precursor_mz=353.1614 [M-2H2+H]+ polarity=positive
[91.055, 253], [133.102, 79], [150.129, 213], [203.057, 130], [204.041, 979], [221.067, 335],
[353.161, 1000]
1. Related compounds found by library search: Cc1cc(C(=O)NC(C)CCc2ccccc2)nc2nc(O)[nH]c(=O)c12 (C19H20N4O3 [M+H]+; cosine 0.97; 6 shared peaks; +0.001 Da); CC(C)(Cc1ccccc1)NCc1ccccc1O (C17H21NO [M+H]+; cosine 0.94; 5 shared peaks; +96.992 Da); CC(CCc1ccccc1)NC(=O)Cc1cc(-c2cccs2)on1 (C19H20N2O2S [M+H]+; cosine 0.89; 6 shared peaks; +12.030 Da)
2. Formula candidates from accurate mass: C19H24N4O3 (+1.6 ppm), C15H29FO8 (+2.2 ppm), C15H30ClFN2O4 (-6.7 ppm), C14H30F2N4S2 (-7.2 ppm), C12H29N4O6P (+8.3 ppm); 52 CHNOPSFCl formulas within 10 ppm
3. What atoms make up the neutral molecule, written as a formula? C19H24N4O3
4. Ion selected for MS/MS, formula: C19H21N4O3+
5. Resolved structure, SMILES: Cc1noc(COC2CN(C(=O)C3CCCN3Cc3ccccc3)C2)n1
6. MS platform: Bruker timsTOF Pro 2
7. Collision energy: 20 eV
8. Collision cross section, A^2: 178.2
